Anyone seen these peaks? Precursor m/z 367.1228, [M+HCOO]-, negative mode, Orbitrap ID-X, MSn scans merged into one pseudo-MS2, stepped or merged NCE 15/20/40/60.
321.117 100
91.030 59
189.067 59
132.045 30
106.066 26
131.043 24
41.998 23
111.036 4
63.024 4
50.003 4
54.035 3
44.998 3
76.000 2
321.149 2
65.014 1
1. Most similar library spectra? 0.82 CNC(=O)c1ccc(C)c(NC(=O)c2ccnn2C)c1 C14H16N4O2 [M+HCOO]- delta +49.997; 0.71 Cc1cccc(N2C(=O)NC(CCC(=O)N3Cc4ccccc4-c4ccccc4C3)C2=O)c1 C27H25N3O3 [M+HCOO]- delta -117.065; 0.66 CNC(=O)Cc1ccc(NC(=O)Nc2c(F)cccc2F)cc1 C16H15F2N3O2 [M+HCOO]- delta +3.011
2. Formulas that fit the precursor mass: C10H22N6O2S2 (+0.1 ppm), C15H16F2N4O2 (+1.4 ppm), C18H18N4S (-1.9 ppm), C19H24Cl2 (-2.8 ppm); 23 CHNOPSFCl formulas within 5 ppm
3. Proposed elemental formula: C15H16F2N4O2
4. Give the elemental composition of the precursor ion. C16H17F2N4O4-
5. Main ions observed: 321.117 C15H15F2N4O2-, 189.067 C10H9N2O2-, 132.045 C8H6NO-, 131.043 C5H5F2N2-, 111.036 C5H4FN2-, 106.066 C7H8N-, 91.030 C5H3N2-, 41.998 CNO-
6. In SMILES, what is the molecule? CNC(=O)c1ccc(C)c(NC(=O)c2cn(C)nc2C(F)F)c1
